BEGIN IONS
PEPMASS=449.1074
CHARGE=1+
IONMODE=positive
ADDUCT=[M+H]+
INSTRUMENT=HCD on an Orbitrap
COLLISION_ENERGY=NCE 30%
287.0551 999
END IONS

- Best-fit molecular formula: C21H20O11
- Proposed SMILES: c1c(OC2OC(CO)C(O)C(O)C2O)cc(O)c2c(=O)c(O)c(-c3ccc(O)cc3)oc12
